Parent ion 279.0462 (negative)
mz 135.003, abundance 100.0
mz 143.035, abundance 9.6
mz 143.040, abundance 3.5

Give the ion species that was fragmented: [M-H]-
Elemental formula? C13H8N6S
Major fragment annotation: 143.035 C7H3N4-; 135.003 C6H3N2S-
Canonical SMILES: c1cnccc1-c1nnc(Sc2ccc(C#N)cn2)[nH]1
Name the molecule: 6-{[5-(pyridin-4-yl)-4H-1,2,4-triazol-3-yl]sulfanyl}pyridine-3-carbonitrile
Instrument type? Bruker timsTOF Pro 2
CE: 60 eV
CCS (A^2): 162.8
